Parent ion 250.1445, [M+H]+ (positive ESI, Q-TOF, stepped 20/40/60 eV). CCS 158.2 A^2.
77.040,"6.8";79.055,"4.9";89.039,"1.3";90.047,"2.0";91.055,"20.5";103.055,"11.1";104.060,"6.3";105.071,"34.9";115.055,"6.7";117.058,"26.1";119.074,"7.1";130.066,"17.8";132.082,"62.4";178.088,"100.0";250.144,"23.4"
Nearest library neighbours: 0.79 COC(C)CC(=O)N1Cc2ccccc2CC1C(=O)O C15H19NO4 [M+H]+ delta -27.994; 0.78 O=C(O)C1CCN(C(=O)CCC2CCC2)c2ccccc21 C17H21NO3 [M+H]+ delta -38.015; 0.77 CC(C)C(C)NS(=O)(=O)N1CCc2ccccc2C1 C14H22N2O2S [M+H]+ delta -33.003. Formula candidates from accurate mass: C7H19N7OS (+0.2 ppm), C11H20FNO4 (-1.7 ppm), C14H19NO3 (+2.9 ppm), C8H20N5O2P (+7.1 ppm); 8 CHNOPSFCl formulas within 10 ppm. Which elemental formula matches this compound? C14H19NO3. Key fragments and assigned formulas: 178.088 C10H12NO2+; 132.082 C9H10N+; 105.071 C8H9+. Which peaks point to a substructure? 91.055 = benzyl/tropylium, 77.040 = phenyl. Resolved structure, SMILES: C1C(c2ccccc2)OCC(C)(C)N1CC(=O)O.
